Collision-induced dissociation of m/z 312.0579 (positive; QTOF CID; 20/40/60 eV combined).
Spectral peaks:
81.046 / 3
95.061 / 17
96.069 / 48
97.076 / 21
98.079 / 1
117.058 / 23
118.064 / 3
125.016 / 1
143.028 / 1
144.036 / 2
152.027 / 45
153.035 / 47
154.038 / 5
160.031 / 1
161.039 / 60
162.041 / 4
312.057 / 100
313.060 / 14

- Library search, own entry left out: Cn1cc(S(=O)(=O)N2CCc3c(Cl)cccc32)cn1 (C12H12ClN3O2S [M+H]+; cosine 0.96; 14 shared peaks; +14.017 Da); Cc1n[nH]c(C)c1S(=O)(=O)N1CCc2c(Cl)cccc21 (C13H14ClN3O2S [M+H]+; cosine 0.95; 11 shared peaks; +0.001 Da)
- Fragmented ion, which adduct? [M+H]+
- Suggest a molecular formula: C13H14ClN3O2S
- SMILES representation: Cc1n[nH]c(C)c1S(=O)(=O)N1CCc2cc(Cl)ccc21
